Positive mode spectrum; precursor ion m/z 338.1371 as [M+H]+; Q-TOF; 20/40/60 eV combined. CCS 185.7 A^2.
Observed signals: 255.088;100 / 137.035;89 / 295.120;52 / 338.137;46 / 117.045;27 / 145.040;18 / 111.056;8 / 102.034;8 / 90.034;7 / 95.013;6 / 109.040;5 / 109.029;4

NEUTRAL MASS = 337.1287
PRECURSOR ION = C16H16N7O2+
FRAGMENTS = 137.035 C6H5N2O2+, 111.056 C5H7N2O+, 109.040 C5H5N2O+, 102.034 C7H4N+, 90.034 C6H4N+
FORMULA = C16H15N7O2
RDBE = 13
GROUPS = amide, benzene ring
SMILES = Cn1nc(C(=O)Nc2cccc(-c3nnnn3C3CC3)c2)ccc1=O
